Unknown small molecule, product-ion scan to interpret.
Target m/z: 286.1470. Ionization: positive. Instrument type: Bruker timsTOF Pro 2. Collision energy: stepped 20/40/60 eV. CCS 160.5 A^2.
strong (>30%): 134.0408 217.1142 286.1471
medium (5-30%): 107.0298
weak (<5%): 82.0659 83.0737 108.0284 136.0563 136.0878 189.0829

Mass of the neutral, [M+H]+ basis: 286.1470 - 1.0073 = 285.1397 Da
A 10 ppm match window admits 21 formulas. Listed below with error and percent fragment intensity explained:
C14H23NO3S -0.5 ppm, 61%
C12H17F2N5O -1.4 ppm, 93%
C15H16FN5 +2.6 ppm, 95%
C11H24FNO4S -4.5 ppm, 62%
C10H22F2N3O2P -7.2 ppm, 95%
Rather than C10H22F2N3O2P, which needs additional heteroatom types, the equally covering C15H16FN5 is selected (+2.6 ppm, RDBE 10).
Identify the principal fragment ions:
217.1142 C13H14FN2+, loss of C2H3N3
189.0829 C11H10FN2+, loss of C4H7N3
134.0408 C8H5FN+, loss of C7H12N4
107.0298 C7H4F+, loss of C8H13N5
83.0737 C5H9N+, loss of C10H8FN4
Bond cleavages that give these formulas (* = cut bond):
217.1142 *C1CCCCN1Cc1cc(F)ccc1C#N
189.0829 *CCCN(*)Cc1cc(F)ccc1C#N
134.0408 *Cc1cc(F)ccc1C#N
107.0298 *Cc1cc(F)ccc1*
Identified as N#Cc1ccc(F)cc1CN1CCCCC1c1nc[nH]n1 (molecular formula C15H16FN5).
